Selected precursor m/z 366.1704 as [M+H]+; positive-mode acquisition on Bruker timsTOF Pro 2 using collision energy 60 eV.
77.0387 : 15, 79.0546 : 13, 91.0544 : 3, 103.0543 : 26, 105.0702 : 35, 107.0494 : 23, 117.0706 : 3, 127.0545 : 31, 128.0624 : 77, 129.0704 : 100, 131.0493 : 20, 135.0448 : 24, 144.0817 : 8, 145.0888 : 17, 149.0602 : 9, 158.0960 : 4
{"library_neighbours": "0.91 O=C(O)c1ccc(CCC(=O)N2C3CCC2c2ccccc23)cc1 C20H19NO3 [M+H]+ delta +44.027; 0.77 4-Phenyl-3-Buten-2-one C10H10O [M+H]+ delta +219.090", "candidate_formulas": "C22H23NO4 (+1.1 ppm), C23H19N5 (-2.5 ppm), C20H20FN5O (-5.7 ppm); 63 CHNOPSFCl formulas within 10 ppm", "formula": "C22H23NO4", "smiles": "O=C(O)c1ccc(CCC(=O)N2CCOC3(CCc4ccccc43)C2)cc1"}
